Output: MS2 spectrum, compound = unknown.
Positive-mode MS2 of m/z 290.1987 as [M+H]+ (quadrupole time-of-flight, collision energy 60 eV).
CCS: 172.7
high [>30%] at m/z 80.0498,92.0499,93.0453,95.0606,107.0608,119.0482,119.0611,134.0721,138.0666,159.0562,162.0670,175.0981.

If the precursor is [M+H]+, then M = 290.1987 - 1.0073 = 289.1914 Da.
How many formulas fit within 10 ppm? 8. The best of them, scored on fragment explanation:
C12H24FN5O2 +0.1 ppm, 11%
C13H28N3O2P -1.7 ppm, 11%
C15H23N5O +4.0 ppm, 100%
C10H23F4N5 +8.5 ppm, 25%
Given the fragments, C15H23N5O is the most plausible formula (+4.0 ppm; RDBE 7).
Explaining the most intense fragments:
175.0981 C9H11N4+, loss of C6H13NO
138.0666 C6H8N3O+, loss of C9H16N2
107.0608 C6H7N2+, loss of C9H17N3O
95.0606 C5H7N2+, loss of C10H17N3O
93.0453 C5H5N2+, loss of C10H19N3O
For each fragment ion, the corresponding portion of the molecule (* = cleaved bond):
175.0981 *c1c(C)nn(C)c1-n1ccnc1C
138.0666 *NC(=O)c1c(C)nn(C)c1*
95.0606 *c1c(C)nn(C)c1*
93.0453 *c1c(C)nn(C)c1*
With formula C15H23N5O, the structure that explains the spectrum is CCC(CC)NC(=O)c1c(C)nn(C)c1-n1ccnc1C.
